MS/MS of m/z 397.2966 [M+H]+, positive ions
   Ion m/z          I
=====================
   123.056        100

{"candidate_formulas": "C24H36N4O (+1.0 ppm), C22H41N2O2P (-3.1 ppm), C13H36N10O4 (-7.0 ppm); 23 CHNOPSFCl formulas within 10 ppm", "formula": "C24H36N4O", "fragments": "123.056 C6H7N2O+", "groups": "amide, tertiary amine, benzene ring, piperidine, pyrazole", "smiles": "Cc1nn(C(C)(C)C)c(C)c1C(=O)NCC(c1ccccc1)N1CCC(C)CC1", "instrument": "Bruker timsTOF Pro 2", "collision_energy": "60 eV", "ccs": "208.7"}
